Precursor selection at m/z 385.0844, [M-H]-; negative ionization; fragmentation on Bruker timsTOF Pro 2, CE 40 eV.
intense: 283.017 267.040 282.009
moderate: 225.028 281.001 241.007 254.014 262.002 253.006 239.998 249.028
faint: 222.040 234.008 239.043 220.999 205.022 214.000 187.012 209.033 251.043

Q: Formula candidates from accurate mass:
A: C17H17F3N2O3S (+1.2 ppm), C14H16ClF5N4O (-4.2 ppm), C10H18F4N2O9 (-8.2 ppm); 185 CHNOPSFCl formulas within 10 ppm
Q: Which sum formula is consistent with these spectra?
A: C17H17F3N2O3S
Q: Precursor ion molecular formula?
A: C17H16F3N2O3S-
Q: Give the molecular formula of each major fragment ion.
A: 283.017 C12H6F3N2OS-, 282.009 C12H5F3N2OS-, 281.001 C12H4F3N2OS-, 262.002 C12H4F2N2OS-, 249.028 C12H4F3N2O-
Q: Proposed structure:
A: Cc1ccc(-c2cc(C(F)(F)F)c(C#N)c(SCC(C)(CO)CO)n2)o1
